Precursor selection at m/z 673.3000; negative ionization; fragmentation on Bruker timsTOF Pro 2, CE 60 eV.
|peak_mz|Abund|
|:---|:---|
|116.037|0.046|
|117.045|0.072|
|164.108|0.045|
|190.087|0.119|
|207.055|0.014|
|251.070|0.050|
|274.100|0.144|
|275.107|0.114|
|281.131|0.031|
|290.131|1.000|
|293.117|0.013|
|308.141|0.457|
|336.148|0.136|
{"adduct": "[2M-H]-", "formula": "C18H19N5O2", "smiles": "N(C(=O)c1cccc(-n2cnnn2)c1)c1cc(C(C)(C)C)ccc1O"}
